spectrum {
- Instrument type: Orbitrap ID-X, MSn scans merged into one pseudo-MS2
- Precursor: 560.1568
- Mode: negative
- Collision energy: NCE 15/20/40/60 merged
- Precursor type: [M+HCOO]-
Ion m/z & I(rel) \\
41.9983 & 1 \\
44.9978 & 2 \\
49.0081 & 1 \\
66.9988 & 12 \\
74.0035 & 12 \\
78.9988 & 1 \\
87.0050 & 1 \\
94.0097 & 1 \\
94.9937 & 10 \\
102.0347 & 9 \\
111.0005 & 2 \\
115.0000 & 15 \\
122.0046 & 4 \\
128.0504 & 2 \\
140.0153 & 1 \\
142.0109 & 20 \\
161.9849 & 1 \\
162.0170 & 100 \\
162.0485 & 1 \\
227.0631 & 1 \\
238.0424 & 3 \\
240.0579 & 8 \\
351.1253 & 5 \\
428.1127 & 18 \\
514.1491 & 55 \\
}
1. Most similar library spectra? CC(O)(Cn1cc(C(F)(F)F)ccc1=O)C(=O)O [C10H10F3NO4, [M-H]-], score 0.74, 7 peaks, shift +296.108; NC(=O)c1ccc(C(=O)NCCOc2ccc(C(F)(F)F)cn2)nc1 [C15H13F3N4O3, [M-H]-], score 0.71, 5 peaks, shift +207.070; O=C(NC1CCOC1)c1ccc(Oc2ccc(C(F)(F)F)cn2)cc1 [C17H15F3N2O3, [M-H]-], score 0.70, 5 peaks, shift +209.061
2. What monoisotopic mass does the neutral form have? 515.1587
3. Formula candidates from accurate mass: C27H25ClF3N3O2 (-0.3 ppm), C13H34ClN7O8S2 (-2.5 ppm), C15H27F6N7O2S2 (+2.7 ppm), C16H30ClN7O8S (+4.1 ppm), C24H31F2NO5S2 (-5.0 ppm); 206 CHNOPSFCl formulas within 5 ppm
4. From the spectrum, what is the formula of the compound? C27H25ClF3N3O2
5. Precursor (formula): C28H26ClF3N3O4-
6. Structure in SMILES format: CC(NC(=O)C(C)(C)Oc1ccc(C(F)(F)F)cn1)C(Cc1ccc(Cl)cc1)c1cccc(C#N)c1
